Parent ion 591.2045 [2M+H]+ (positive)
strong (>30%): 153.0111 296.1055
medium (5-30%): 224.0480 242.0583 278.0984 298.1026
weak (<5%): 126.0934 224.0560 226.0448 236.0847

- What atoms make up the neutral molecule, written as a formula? C15H18ClNO3
- Functional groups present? carboxylic acid, amide, benzene ring, aryl chloride
- Compound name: 3-[1-(2-chloro-3-methylphenyl)-N-(cyclopropylmethyl)formamido]propanoic acid
- Assigned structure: Cc1cccc(C(=O)N(CCC(=O)O)CC2CC2)c1Cl
- Instrument: Bruker timsTOF Pro 2
- Which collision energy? 40 eV
- Collision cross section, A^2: 225.8
